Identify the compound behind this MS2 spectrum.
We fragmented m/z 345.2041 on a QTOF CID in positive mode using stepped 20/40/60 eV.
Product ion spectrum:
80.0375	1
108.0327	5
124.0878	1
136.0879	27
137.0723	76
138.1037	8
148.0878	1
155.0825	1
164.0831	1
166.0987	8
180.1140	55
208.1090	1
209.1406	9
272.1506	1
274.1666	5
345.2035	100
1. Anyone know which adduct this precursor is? [M+H]+
2. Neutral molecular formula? C17H24N6O2
3. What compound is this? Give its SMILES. CCCc1cc(C(=O)N2CCOC(c3ccnc(N(C)C)n3)C2)[nH]n1
